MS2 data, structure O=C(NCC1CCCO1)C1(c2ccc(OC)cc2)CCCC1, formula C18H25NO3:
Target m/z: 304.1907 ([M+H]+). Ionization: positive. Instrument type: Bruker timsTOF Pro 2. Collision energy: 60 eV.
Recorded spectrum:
High: 121.0653
Mid: 91.0551,134.0735
Low: 77.0392,78.0469,119.0497,175.1123
